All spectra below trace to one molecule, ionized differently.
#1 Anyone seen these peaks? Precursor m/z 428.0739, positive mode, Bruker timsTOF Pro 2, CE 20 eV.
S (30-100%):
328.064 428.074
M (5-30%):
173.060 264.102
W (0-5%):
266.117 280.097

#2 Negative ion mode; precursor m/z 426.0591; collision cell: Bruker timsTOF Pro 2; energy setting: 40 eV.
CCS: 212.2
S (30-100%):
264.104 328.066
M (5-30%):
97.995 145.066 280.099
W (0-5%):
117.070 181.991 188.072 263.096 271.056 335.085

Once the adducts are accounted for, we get 427.0666 from 428.0739 as [M+H]+, 427.0664 from 426.0591 as [M-H]-.
Which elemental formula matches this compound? C20H17N3O4S2
Which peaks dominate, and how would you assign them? from the [M+H]+ precursor, 328.064 C17H14NO4S+; 264.102 C17H14NO2+; 173.060 C11H9O2+
Structure, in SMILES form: Cc1ccc2oc(C(=O)Nc3ccc(S(=O)(=O)Nc4nccs4)cc3)c(C)c2c1
Which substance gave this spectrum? 3,5-dimethyl-N-{4-[(1,3-thiazol-2-yl)sulfamoyl]phenyl}-1-benzofuran-2-carboxamide
